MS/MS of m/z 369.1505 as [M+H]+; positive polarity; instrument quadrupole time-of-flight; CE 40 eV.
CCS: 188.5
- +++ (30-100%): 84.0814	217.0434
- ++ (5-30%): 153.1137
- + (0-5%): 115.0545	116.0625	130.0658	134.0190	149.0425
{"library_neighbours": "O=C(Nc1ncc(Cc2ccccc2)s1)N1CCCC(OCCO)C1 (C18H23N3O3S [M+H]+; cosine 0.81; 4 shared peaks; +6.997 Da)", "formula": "C18H20N6OS", "fragments": "217.0434 C11H9N2OS+; 153.1137 C7H13N4+; 84.0814 C5H10N+", "diagnostic_ions": "84.0814 = tetrahydropyridinium (piperidine type)", "smiles": "Cc1ccccc1-c1cnc(NC(=O)N2CCCC(n3ccnn3)C2)s1", "name": "N-[5-(2-methylphenyl)-1,3-thiazol-2-yl]-3-(1H-1,2,3-triazol-1-yl)piperidine-1-carboxamide"}
